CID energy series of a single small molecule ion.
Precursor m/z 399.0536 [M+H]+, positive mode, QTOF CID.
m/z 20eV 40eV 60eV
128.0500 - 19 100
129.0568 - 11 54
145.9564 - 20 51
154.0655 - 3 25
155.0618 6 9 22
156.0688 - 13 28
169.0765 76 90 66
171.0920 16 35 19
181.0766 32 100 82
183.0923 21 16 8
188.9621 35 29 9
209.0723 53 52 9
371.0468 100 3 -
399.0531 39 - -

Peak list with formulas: 188.9621 C6H3Cl2N2O+; 145.9564 C5H2Cl2N+; 129.0568 C9H7N+; 128.0500 C9H6N+. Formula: C18H12Cl2N6O. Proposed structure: Cc1c(C(=O)Nc2cc(Cl)c(Cl)cn2)nnn1-c1cccc2cccnc12.
